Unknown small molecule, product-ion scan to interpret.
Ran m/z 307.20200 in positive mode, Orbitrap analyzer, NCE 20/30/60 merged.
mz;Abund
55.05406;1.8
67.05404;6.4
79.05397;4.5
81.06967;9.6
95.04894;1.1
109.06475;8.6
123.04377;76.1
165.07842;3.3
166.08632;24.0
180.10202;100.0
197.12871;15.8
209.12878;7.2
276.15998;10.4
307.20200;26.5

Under [M+H]+, neutral M equals 307.20200 - 1.0073 = 306.1947 Da.
A 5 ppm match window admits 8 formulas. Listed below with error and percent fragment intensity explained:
C10H26N8OS -1.0 ppm, 24%
C17H26N2O3 +1.2 ppm, 100%
C12H27ClN6O +4.0 ppm, 46%
C11H27N6O2P +4.6 ppm, 19%
Highest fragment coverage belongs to C17H26N2O3, which deviates by +1.2 ppm and has RDBE 6.
Explained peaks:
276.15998 C16H22NO3+, loss of methylamine (CH5N)
197.12871 C10H17N2O2+, loss of C7H10O
180.10202 C10H14NO2+, loss of C7H13NO
166.08632 C9H12NO2+, loss of C8H15NO
123.04377 C7H7O2+, loss of C10H20N2O
Which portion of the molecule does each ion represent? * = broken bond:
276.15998 *CCN(CCC1(*)CCOCC1)C(=O)c1ccc(CC)o1
197.12871 *C(=O)N1CCN(*)C2(CCOCC2)CC1
123.04377 *C(=O)c1ccc(CC)o1
Conclusion: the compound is CCc1ccc(C(=O)N2CCN(C)C3(CCOCC3)CC2)o1, formula C17H26N2O3.
